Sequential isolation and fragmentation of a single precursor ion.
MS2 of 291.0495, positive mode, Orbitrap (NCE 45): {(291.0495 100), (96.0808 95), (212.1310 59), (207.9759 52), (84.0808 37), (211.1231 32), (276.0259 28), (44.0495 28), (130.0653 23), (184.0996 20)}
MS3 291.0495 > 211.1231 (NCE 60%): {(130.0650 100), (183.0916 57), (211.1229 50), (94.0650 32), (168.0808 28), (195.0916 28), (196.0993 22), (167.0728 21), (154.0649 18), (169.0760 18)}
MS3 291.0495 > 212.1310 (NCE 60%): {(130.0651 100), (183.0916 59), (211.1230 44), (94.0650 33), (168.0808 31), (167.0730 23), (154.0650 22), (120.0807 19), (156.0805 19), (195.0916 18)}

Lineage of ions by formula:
C14H16BrN2+ -(BrH)-> C14H15N2+
C14H16BrN2+ -(Br)-> C14H16N2+
adduct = [M+H-H2O]+
formula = C14H17BrN2O
name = (S)-(5-bromo-1H-indol-3-yl)((R)-1-methylpyrrolidin-2-yl)methanol
smiles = CN1CCCC1C(O)c1c[nH]c2ccc(Br)cc12
